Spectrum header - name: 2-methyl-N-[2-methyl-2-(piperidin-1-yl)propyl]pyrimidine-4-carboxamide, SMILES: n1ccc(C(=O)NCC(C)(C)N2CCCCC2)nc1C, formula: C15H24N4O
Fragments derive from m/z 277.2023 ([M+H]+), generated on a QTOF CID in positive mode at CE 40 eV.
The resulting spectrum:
strong (>30%): 86.097 [C5H12N+] 93.045 [C5H5N2+] 174.103 [C10H12N3+]
medium (5-30%): 120.057 [C6H6N3+] 133.077 192.114 [C10H14N3O+]
weak (<5%): 147.092 [C9H11N2+] 164.120 [C9H14N3+]
Ion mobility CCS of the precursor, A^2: 167.7
